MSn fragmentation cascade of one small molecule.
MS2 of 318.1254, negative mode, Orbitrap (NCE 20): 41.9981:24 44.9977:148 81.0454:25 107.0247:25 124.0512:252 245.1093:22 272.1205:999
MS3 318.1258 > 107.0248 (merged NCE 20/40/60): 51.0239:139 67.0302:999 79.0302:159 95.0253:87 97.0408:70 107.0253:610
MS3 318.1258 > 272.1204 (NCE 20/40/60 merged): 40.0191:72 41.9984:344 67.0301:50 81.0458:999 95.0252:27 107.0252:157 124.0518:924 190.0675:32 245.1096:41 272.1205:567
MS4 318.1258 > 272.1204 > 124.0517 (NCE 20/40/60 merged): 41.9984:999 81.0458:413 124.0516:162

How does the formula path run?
C16H17FN3O3- -(C11H14FNO2)-> C5H3N2O-
C16H17FN3O3- -(CH2O2)-> C15H15FN3O- -(C10H9F)-> C5H6N3O-
Adduct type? [M+HCOO]-. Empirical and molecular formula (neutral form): C15H16FN3O. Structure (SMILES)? CC1(c2ccc(F)cc2)CC1NC(=O)Cc1ccn[nH]1.
